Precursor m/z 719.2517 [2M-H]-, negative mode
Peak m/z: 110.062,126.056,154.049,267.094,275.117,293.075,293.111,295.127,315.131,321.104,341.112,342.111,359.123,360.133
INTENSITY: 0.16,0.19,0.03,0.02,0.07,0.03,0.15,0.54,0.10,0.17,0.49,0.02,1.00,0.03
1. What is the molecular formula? C16H19F3N2O4
2. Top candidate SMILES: C1(C(=O)O)CCCN1CC(=O)NCc1cccc(OCC(F)(F)F)c1
3. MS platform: Bruker timsTOF Pro 2
4. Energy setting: 60 eV
5. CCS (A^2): 247.9
